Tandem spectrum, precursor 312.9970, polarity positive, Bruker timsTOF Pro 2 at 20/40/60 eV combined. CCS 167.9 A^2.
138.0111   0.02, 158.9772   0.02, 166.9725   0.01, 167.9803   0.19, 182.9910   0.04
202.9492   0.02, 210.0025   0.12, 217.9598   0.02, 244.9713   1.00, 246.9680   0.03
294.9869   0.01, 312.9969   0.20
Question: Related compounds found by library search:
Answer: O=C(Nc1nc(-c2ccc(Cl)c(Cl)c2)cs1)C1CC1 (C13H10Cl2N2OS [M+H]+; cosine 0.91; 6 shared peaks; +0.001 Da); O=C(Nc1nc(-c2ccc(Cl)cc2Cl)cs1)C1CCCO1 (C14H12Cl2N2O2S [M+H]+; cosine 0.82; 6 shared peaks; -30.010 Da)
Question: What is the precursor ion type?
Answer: [M+H]+
Question: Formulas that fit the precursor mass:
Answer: C13H10Cl2N2OS (+2.0 ppm), C12H10ClN2O2PS (+2.6 ppm), C11H15Cl2O2PS (-3.3 ppm); 87 CHNOPSFCl formulas within 10 ppm
Question: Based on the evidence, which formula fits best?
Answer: C13H10Cl2N2OS
Question: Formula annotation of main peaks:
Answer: 244.9713 C9H7Cl2N2S+
Question: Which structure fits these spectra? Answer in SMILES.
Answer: O=C(Nc1nc(-c2cc(Cl)ccc2Cl)cs1)C1CC1
